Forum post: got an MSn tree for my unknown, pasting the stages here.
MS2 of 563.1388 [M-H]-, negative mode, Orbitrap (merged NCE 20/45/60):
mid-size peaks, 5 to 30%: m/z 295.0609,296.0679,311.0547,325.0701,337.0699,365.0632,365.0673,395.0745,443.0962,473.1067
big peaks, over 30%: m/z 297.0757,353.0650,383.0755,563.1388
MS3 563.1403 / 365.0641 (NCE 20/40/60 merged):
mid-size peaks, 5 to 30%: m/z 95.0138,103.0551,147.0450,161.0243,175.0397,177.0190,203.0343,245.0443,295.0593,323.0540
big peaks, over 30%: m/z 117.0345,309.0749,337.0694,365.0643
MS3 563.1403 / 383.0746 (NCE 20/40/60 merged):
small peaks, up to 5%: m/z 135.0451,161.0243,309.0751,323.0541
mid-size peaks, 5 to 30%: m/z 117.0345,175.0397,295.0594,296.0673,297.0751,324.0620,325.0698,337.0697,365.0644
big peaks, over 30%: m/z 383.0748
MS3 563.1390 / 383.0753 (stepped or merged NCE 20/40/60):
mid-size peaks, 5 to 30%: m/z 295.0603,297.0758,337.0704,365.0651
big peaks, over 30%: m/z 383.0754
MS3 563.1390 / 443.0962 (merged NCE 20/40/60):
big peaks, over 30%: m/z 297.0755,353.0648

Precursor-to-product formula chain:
C26H27O14-, minus C6H14O7 gives C20H13O7-
C26H27O14-, minus C6H12O6 gives C20H15O8-
C26H27O14-, minus C6H12O6 gives C20H15O8-
C26H27O14-, minus C4H8O4 gives C22H19O10-
formula	C26H28O14
np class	Shikimates and Phenylpropanoids; Flavonoids
smiles	O=c1cc(-c2ccc(O)cc2)oc2c(C3OC(CO)C(O)C(O)C3O)c(O)c(C3OCC(O)C(O)C3O)c(O)c12
name	isoschaftoside
reported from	Passiflora incarnata, Vicia faba, Vitex polygama, Trigonella foenum-graecum and 36 more
